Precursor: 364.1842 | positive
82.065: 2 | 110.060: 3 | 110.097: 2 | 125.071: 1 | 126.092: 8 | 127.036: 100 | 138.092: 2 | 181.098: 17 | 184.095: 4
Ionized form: [M+H]+. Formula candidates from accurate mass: C12H23F2N9S (+1.1 ppm), C17H28F2NO3P (-1.6 ppm), C19H23F2N3O2 (+3.0 ppm), C11H28ClF2N7S (-3.9 ppm), C14H23F6N3O (+6.6 ppm); 53 CHNOPSFCl formulas within 10 ppm. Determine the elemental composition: C19H23F2N3O2. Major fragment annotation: 184.095 C10H12F2N+, 181.098 C9H13N2O2+, 127.036 C7H5F2+, 126.092 C7H12NO+, 110.060 C6H8NO+. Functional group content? urea; benzene ring; aryl fluoride. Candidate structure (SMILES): CCc1noc(CC)c1CNC(=O)N(Cc1c(F)cccc1F)C1CC1. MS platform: Bruker timsTOF Pro 2. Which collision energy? 40 eV. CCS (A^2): 182.6.
